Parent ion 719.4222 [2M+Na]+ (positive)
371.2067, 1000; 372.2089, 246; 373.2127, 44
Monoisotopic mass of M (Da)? 348.2161. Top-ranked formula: C18H28N4O3. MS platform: Bruker timsTOF Pro 2. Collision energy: 40 eV. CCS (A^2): 258.4.
